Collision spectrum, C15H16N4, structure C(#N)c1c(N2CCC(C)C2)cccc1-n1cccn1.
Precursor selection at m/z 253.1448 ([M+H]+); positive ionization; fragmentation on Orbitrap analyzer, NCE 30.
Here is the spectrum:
|peak_mz|Abund|label|
|:-:|:-:|:-:|
|155.060|136|C10H7N2+|
|168.081|119|C12H10N+|
|194.084|322|C13H10N2+|
|197.082|203|C11H9N4+|
|209.107|999|C14H13N2+|
|221.095|428|C14H11N3+|
|236.118|847|C15H14N3+|
|253.145|398|C15H17N4+|
